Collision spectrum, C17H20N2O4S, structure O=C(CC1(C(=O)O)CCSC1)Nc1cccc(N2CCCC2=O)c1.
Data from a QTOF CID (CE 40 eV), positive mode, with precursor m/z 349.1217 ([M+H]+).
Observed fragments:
**Strong [> 30 %]** 177.1029 [C10H13N2O+]
**Medium [5–30 %]** 203.0827 [C11H11N2O2+] / 85.0116 [C4H5S+] / 99.0272 [C5H7S+] / 145.0326 [C6H9O2S+] / 160.0753 [C10H10NO+] / 159.0931 [C10H11N2+] / 227.1175 [C14H15N2O+]
**Weak [≤ 5 %]** 127.0220 [C6H7OS+] / 101.0423 [C5H9S+] / 201.1030 [C12H13N2O+]
